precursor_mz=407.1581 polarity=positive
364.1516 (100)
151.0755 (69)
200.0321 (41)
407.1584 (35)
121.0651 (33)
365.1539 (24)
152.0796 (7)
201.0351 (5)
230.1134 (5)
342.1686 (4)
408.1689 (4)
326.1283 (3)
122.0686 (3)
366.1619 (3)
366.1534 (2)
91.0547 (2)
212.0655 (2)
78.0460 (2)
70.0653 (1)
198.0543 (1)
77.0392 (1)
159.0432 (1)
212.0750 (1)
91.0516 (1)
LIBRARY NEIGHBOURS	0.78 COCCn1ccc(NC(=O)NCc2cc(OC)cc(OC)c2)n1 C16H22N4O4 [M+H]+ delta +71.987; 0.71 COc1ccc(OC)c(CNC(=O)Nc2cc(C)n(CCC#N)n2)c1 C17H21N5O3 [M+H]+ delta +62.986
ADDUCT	[M+Na]+
NEUTRAL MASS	384.1685
CANDIDATE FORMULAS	C27H22F2 (-0.2 ppm), C21H24N2O5 (+0.9 ppm), C13H28N4O7S (+2.6 ppm), C15H33N2O3PS2 (+4.8 ppm), C12H26F5N4O2P (-6.4 ppm); 96 CHNOPSFCl formulas within 10 ppm
FORMULA	C21H24N2O5
PRECURSOR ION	C21H24N2NaO5+
FRAGMENTS	364.1516 C20H23NNaO4+; 342.1686 C20H24NO4+; 230.1134 C12H17NNaO2+; 200.0321 C9H7NNaO3+; 151.0755 C9H11O2+; 121.0651 C8H9O+
SMILES	COc1ccc(CN2C(=O)NC3CC2(C)Oc2c(OC)cccc23)c(OC)c1
INSTRUMENT	Bruker timsTOF Pro 2
COLLISION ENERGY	20/40/60 eV combined
CCS	195.1
